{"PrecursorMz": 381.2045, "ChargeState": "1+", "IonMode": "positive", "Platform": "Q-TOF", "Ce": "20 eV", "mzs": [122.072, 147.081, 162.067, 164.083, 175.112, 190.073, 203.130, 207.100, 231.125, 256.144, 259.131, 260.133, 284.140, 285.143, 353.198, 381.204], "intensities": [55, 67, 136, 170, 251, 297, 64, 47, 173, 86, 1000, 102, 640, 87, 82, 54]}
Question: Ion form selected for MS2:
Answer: [M+H]+
Question: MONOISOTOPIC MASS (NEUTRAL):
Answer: 380.1961
Question: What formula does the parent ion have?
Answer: C20H25N6O2+
Question: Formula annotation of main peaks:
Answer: 284.140 C16H18N3O2+, 259.131 C12H15N6O+, 190.073 C8H8N5O+
Question: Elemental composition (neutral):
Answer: C20H24N6O2
Question: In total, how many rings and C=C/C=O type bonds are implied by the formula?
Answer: 12
Question: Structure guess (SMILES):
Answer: CCOc1ccc(C2CCCN2C(=O)c2nnn(-c3ccn(C)n3)c2C)cc1
